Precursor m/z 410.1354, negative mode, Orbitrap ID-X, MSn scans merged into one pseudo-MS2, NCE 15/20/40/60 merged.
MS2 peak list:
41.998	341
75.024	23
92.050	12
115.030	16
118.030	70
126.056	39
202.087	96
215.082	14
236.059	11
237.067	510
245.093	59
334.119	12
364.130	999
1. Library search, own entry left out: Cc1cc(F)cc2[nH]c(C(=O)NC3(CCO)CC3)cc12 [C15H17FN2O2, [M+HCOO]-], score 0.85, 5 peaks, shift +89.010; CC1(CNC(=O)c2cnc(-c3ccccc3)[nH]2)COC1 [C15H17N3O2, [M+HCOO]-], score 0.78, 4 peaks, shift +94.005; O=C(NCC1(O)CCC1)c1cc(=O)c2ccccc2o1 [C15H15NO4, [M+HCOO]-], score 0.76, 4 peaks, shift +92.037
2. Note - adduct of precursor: [M+HCOO]-
3. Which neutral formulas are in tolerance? C20H19N3O4 (-1.0 ppm), C11H25ClFN3O7 (+1.9 ppm), C14H24ClF4NO3 (-2.4 ppm); 40 CHNOPSFCl formulas within 5 ppm
4. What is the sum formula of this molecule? C20H19N3O4
5. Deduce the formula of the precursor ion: C21H20N3O6-
6. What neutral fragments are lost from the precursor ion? CH2O2 (formic acid from the adduct) to 364.130
7. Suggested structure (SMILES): O=C(NC(CO)C1CC1)c1ccc2c(=O)n(-c3ccccc3)c(=O)[nH]c2c1
